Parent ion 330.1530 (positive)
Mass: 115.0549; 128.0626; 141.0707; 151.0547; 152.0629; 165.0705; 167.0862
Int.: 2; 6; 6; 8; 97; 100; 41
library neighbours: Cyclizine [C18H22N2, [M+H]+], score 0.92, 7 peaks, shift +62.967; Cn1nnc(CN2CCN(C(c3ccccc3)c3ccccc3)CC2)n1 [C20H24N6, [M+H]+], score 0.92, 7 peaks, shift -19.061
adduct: [M+H]+
formula: C19H23NO2S
rdbe: 9
smiles: CS(=O)(=O)C1CCCN(C(c2ccccc2)c2ccccc2)C1
instrument: Bruker timsTOF Pro 2
collision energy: 60 eV
ccs: 174.1
